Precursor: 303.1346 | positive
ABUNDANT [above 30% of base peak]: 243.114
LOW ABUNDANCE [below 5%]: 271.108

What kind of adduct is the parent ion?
[M+H]+
Possible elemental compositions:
C16H18N2O4 (+2.2 ppm), C14H20F2N2OS (+2.9 ppm), C14H23O5P (-3.3 ppm), C13H22ClF3O2 (+4.2 ppm), C16H21ClF2O (+8.0 ppm); 40 CHNOPSFCl formulas within 10 ppm
Q: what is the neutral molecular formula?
C16H18N2O4
Parent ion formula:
C16H19N2O4+
Unsaturation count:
9
Inferred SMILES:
COC(C(=O)N1CC(c2cc(CO)on2)C1)c1ccccc1
Annotated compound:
1-{3-[5-(hydroxymethyl)-1,2-oxazol-3-yl]azetidin-1-yl}-2-methoxy-2-phenylethan-1-one
MS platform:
Bruker timsTOF Pro 2
Collision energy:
20 eV
Collision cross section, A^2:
249.9
